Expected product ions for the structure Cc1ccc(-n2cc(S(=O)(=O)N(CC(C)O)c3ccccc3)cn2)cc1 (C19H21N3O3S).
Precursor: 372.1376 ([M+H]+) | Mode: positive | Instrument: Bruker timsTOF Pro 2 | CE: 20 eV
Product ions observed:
(106.066,41) C7H8N+
(134.097,7) C9H12N+
(151.100,100) C9H13NO+
(221.038,9)
(354.128,3) C19H20N3O2S+
(372.138,2) C19H22N3O3S+
